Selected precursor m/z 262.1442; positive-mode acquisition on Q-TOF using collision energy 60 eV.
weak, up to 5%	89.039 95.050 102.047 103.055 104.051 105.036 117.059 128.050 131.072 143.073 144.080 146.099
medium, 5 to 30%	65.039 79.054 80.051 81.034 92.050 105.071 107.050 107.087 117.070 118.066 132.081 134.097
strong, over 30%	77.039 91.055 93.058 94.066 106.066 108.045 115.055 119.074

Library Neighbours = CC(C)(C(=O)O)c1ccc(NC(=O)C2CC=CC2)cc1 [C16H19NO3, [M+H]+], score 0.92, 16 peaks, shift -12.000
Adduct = [M+H]+
Candidate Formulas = C8H19N7OS (-1.0 ppm), C15H19NO3 (+1.6 ppm), C13H21F2NS (+2.5 ppm), C10H20ClN5O (+4.9 ppm); 9 CHNOPSFCl formulas within 10 ppm
Formula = C15H19NO3
Fragments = 115.055 C9H7+; 106.066 C7H8N+; 77.039 C6H5+
Diagnostic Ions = 77.039 = phenyl
Smiles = C(=O)(O)C(C)(C)c1ccc(NC(=O)CCC=C)cc1
Name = 2-methyl-2-[4-(pent-4-enamido)phenyl]propanoic acid
